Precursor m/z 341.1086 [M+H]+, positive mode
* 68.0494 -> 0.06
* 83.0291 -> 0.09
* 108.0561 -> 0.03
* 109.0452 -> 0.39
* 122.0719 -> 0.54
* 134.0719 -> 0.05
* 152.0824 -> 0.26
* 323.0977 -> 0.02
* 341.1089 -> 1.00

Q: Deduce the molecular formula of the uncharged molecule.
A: C14H17FN4O3S
Q: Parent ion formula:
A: C14H18FN4O3S+
Q: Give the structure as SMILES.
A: Cc1ccc(F)cc1S(=O)(=O)NCc1nnc(C2CCOC2)[nH]1
Q: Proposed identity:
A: 5-fluoro-2-methyl-N-{[5-(oxolan-3-yl)-4H-1,2,4-triazol-3-yl]methyl}benzene-1-sulfonamide
Q: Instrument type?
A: Bruker timsTOF Pro 2
Q: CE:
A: stepped 20/40/60 eV
Q: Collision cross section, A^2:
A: 178.8
